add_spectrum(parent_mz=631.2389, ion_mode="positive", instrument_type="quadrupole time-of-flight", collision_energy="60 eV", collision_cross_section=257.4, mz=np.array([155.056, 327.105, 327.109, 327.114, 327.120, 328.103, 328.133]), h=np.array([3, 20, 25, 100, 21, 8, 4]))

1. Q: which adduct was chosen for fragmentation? [2M+Na]+
2. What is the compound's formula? C16H20N2O2S
